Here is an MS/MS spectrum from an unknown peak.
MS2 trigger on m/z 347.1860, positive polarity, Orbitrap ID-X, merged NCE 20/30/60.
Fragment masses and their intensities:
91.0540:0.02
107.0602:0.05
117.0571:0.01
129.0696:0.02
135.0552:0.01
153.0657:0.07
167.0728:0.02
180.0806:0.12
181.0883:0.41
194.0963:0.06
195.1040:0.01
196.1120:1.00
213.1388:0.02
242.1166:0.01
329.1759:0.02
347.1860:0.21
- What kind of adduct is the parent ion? [M+H]+
- Give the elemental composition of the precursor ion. C21H23N4O+
- Base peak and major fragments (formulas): 196.1120 C14H14N+; 194.0963 C14H12N+; 181.0883 C13H11N+; 180.0806 C13H10N+; 107.0602 C6H7N2+
- Any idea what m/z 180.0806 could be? C13H10N+
- what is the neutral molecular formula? C21H22N4O
- What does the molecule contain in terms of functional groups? amide; benzene ring; pyridine; pyrazole
- Annotation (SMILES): Cc1ccc(CC(NC(=O)c2n[nH]c3c2CCC3)c2ccccn2)cc1
